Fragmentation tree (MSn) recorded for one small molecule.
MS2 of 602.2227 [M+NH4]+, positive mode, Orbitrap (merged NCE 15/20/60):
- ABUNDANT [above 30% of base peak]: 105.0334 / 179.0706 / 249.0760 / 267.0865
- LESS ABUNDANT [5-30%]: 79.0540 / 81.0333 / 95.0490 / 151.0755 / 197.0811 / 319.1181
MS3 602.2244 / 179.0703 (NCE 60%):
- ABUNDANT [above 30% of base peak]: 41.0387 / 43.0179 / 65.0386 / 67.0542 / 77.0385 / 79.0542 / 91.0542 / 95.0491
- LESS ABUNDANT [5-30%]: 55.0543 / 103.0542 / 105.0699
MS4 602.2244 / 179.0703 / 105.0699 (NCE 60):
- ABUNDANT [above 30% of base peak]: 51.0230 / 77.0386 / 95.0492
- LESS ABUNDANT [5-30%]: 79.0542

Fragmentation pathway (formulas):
C30H36NO12+, minus C20H25NO9 gives C10H11O3+, minus C2H2O3 gives C8H9+
FORMULA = C30H32O12
CLASS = Terpene glycosides
SMILES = CC12CC3(O)OC(O1)C1(COC(=O)c4ccccc4)C3CC21OC1OC(COC(=O)c2ccccc2)C(O)C(O)C1O
NAME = Benzoylpaeoniflorin
REPORTED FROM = Paeonia lactiflora, Paeonia emodi, Paeonia rockii, Paeonia peregrina and 4 more
